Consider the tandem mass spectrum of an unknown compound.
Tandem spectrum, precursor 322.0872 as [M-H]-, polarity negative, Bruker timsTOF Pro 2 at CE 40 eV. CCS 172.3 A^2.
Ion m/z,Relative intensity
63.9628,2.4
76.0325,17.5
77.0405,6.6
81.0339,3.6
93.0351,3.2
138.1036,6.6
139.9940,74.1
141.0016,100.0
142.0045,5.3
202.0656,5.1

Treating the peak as [M-H]- leaves a neutral of 322.0872 + 1.0073 = 323.0945 Da.
Formula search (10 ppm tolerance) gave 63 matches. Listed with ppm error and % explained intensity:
C14H17N3O4S +1.5 ppm, 100%
C11H18FN3O5S -2.0 ppm, 100%
C12H22NO5PS -3.6 ppm, 100%
Result: C14H17N3O4S (+1.5 ppm, RDBE 8). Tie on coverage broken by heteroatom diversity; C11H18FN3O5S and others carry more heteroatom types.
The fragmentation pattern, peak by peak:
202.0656 C7H12N3O2S-, loss of C7H4O2
141.0016 C6H5O2S-, loss of C8H11N3O2
138.1036 C7H12N3-, loss of C7H4O4S
93.0351 C6H5O-, loss of C8H11N3O3S
77.0405 C6H5-, loss of C8H11N3O4S
76.0325 C6H4-, loss of C8H12N3O4S
The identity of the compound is CC(C)(C)n1cc(NS(=O)(=O)c2ccc(C(=O)O)cc2)cn1, formula C14H17N3O4S.
